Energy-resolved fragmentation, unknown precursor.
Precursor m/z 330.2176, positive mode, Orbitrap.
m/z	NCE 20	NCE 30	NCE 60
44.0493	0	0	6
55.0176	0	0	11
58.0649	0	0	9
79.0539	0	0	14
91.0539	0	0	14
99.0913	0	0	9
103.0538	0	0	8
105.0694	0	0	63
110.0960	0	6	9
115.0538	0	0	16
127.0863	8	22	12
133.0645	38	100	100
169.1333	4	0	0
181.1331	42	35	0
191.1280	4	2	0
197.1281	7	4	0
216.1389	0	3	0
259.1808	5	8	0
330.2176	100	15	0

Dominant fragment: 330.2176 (C19H28N3O2+) at low energy, 133.0645 (C9H9O+) at high energy.
Q: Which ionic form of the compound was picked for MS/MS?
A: [M+H]+
Q: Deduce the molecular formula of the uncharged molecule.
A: C19H27N3O2
Q: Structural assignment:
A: CCc1ccccc1C(=O)NC1CCN(C2CCN(C)C2=O)CC1
